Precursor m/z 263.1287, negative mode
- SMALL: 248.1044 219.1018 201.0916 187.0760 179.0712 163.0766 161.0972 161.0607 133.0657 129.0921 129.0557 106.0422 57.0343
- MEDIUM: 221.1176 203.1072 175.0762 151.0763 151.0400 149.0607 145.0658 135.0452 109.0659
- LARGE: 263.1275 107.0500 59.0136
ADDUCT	[M-H]-
NEUTRAL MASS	264.1362
CANDIDATE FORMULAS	C13H22F2OS (+0.1 ppm), C15H20O4 (-0.7 ppm), C9H21N4O3P (+3.2 ppm), C8H20N6O2S (-3.3 ppm); 6 CHNOPSFCl formulas within 5 ppm
FORMULA	C15H20O4
NP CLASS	Terpenoids; Meroterpenoids
GROUPS	ketone, phenol, alcohol, benzene ring
SMILES	Cc1ccc(C(C)(O)C(=O)C=CC(C)(C)O)c(O)c1
NAME	Ligustiphenol
REPORTED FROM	Ostericum grosseserratum
INSTRUMENT	Orbitrap ID-X
COLLISION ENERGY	merged NCE 20/30/60
